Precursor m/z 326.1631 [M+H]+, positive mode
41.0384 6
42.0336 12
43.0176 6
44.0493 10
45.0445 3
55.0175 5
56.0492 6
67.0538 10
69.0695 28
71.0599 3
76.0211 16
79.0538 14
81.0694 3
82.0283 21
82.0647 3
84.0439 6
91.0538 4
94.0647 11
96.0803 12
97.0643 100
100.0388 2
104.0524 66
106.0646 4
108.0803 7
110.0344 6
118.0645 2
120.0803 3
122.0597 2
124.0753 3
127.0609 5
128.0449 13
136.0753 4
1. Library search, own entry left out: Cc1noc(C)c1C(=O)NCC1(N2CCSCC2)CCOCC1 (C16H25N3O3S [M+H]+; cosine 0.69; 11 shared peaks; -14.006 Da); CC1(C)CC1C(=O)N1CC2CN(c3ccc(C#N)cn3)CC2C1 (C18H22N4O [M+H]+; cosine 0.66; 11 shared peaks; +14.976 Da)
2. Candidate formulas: C13H27NO6S (-0.3 ppm), C12H25FN3O4P (-2.6 ppm), C11H25Cl2N7 (+3.0 ppm), C14H23N5O2S (-4.4 ppm), C14H29ClNO3P (-4.7 ppm); 13 CHNOPSFCl formulas within 5 ppm
3. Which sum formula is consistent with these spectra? C14H23N5O2S
4. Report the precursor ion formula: C14H24N5O2S+
5. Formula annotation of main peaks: 104.0524 C4H10NS+, 97.0643 C6H9O+, 96.0803 C6H10N+, 94.0647 C6H8N+, 79.0538 C6H7+, 76.0211 C2H6NS+, 69.0695 C5H9+, 42.0336 C2H4N+
6. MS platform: Orbitrap ID-X
7. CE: 60% (normalized)
